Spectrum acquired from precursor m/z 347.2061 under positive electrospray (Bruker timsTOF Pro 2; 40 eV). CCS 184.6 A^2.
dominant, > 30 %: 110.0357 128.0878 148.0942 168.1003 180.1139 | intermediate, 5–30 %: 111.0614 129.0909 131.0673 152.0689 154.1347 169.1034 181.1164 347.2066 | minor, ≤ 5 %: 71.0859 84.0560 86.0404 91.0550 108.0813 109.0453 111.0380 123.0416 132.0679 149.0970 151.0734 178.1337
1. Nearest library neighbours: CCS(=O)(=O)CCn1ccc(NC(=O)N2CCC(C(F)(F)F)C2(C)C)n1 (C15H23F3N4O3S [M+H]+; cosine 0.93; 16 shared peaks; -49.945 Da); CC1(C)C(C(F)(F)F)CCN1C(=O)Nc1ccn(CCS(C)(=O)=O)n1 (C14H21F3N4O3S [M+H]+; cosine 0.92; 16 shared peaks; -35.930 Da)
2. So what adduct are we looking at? [M+H]+
3. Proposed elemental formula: C16H25F3N4O
4. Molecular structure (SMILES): CC(C)CCn1ccc(NC(=O)N2CCC(C(F)(F)F)C2(C)C)n1
